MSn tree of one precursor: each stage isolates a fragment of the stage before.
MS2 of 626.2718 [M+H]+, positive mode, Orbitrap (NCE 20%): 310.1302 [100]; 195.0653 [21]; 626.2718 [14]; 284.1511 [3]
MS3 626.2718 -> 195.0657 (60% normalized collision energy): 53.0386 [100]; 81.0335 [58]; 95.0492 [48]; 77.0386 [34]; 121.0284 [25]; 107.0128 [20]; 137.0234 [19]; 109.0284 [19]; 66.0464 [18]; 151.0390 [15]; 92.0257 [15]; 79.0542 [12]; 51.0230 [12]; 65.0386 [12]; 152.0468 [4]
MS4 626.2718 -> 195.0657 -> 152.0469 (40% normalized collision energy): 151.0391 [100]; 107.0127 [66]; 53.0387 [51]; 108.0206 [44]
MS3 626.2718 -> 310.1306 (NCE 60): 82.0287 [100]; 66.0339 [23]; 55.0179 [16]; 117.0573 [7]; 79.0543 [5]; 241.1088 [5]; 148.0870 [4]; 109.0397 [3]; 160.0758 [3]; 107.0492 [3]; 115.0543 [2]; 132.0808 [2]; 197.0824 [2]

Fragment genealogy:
C33H36N7O6+ -(C23H25N7O2)-> C10H11O4+ -(C2H3O)-> C8H8O3+
C33H36N7O6+ -(C17H20N2O4)-> C16H16N5O2+
Formula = C33H35N7O6
Name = CHMFL-BMX-078
Smiles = C=CC(=O)Nc1cc(Nc2ncc(C(=O)Nc3cc(NC(=O)c4cc(OC)c(OC)c(OC)c4)ccc3C)c(NC)n2)ccc1C
